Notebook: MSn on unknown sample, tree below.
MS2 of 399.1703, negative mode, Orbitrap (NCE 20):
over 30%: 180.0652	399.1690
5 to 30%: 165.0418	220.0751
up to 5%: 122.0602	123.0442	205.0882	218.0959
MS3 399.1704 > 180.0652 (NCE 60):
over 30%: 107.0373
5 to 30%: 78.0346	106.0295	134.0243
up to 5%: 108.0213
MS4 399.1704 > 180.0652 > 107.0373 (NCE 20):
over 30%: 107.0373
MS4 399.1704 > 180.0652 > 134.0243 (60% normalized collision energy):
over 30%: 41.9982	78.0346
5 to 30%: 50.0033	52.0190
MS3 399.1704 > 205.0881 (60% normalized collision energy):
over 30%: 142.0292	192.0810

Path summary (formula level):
C25H23N2O3- -(C16H13N)-> C9H10NO3- -(C2H6O)-> C7H4NO2-
Precursor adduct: [M-H]-
Formula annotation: C25H24N2O3
SMILES: COc1ccc(OCC(=O)NCC(c2ccccc2)c2c[nH]c3ccccc23)cc1
